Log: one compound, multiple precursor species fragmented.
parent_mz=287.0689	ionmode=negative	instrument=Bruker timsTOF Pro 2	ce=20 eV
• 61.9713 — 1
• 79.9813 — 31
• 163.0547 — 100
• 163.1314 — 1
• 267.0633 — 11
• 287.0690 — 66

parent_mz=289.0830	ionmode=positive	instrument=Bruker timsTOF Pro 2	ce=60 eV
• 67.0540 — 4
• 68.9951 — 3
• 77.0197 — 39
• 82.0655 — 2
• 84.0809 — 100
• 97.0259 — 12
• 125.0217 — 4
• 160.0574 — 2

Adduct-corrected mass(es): 288.0762 from 287.0689 as [M-H]-; 288.0757 from 289.0830 as [M+H]+.
1. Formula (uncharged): C9H15F3N2O3S
2. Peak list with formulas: from the [M-H]- precursor, 267.0633 C9H13F2N2O3S-, 163.0547 C5H11N2O2S-, 79.9813 H2NO2S-
3. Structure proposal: NS(=O)(=O)C1CCCN(C(=O)CCC(F)(F)F)C1
